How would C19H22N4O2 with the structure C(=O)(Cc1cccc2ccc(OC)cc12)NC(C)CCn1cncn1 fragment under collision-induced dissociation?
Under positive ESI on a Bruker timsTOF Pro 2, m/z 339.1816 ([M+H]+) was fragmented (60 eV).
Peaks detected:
| m/z | rel. int. | ion |
|---|---|---|
| 128.063 | 214 | C10H8+ |
| 141.071 | 30 | C11H9+ |
| 156.058 | 125 |  |
| 171.081 | 999 | C12H11O+ |
Ion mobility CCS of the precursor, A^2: 172.8
